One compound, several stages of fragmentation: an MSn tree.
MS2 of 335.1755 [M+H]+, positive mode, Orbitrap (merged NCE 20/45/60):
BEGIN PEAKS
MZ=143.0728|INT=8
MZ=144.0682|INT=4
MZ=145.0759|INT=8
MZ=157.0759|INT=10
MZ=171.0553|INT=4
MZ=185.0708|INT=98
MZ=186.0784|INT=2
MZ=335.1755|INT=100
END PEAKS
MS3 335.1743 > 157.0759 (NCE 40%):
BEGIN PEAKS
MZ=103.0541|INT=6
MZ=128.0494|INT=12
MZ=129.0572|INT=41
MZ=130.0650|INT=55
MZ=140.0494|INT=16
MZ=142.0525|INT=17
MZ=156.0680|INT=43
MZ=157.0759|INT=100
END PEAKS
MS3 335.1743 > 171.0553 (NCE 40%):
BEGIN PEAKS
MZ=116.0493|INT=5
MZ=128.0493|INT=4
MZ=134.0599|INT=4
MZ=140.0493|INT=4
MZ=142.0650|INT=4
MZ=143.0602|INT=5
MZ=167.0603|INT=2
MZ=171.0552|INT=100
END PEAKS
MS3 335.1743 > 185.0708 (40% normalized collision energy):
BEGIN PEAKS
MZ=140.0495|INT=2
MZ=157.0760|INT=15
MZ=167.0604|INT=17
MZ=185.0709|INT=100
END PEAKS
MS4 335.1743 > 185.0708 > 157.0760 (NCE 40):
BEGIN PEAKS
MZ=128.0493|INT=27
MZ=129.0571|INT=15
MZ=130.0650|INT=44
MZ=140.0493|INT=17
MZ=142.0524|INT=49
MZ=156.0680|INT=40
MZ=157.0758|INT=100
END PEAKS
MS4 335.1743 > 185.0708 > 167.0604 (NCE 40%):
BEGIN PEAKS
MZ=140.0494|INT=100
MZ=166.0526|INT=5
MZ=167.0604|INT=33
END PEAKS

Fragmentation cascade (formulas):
C21H23N2O2+ -(C11H14O2)-> C10H9N2+
C21H23N2O2+ -(C11H16O)-> C10H7N2O+
C21H23N2O2+ -(C10H14O)-> C11H9N2O+ -(CO)-> C10H9N2+
C21H23N2O2+ -(C10H14O)-> C11H9N2O+ -(H2O)-> C11H7N2+
State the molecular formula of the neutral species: C21H22N2O2. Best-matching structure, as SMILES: CC(C)(C)c1ccc(OCC(=O)Nc2cccc3ncccc23)cc1. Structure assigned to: 2-(4-tert-butylphenoxy)-N-(5-quinolinyl)acetamide.
